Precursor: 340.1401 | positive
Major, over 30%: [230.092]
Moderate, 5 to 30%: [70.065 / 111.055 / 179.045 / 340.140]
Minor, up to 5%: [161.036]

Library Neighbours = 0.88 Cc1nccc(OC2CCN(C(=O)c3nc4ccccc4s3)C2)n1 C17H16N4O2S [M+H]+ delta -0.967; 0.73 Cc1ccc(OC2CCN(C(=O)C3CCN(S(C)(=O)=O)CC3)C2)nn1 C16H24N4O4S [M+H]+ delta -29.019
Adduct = [M+H]+
Candidate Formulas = C9H18F5N5O3 (-0.5 ppm), C17H17N5O3 (-0.9 ppm), C12H26ClN5S2 (+3.0 ppm); 24 CHNOPSFCl formulas within 5 ppm
Formula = C17H17N5O3
Diagnostic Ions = 70.065 = pyrrolinium (proline/pyrrolidine immonium)
Rdbe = 12
Smiles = Cc1nccc(OC2CCN(C(=O)c3cc(-c4ccco4)[nH]n3)C2)n1
Instrument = Orbitrap ID-X
Collision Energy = NCE 15%
